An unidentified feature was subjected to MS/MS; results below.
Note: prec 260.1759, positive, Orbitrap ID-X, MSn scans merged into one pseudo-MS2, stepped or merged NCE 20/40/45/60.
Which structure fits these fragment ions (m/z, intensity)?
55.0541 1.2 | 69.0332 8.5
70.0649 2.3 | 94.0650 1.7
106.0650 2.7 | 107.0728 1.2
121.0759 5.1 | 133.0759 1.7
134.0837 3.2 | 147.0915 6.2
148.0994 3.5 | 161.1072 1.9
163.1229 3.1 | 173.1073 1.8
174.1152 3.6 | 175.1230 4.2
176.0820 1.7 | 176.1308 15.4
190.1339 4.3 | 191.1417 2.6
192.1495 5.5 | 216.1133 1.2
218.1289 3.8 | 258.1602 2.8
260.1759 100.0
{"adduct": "[M+H]+", "fragments": "192.1495 C11H18N3+; 176.1308 C11H16N2+; 147.0915 C9H11N2+; 121.0759 C7H9N2+; 69.0332 C4H5O+", "formula": "C15H21N3O", "groups": "amide, pyridine, pyrrolidine", "smiles": "Cc1cc(CNC(=O)C2CC2)cc(N2CCCC2)n1"}
